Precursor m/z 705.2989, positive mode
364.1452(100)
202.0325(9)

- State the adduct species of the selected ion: [2M+Na]+
- MONOISOTOPIC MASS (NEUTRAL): 341.1562
- Neutral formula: C19H23N3OS
- Major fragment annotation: 364.1452 C19H23N3NaOS+, 202.0325 C11H8NOS+
- SMILES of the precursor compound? O=C(c1ccc(-c2csc(C)n2)cc1)N(C1CCNCC1)C1CC1
- MS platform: Bruker timsTOF Pro 2
- CE: stepped 20/40/60 eV
- CCS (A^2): 277.3
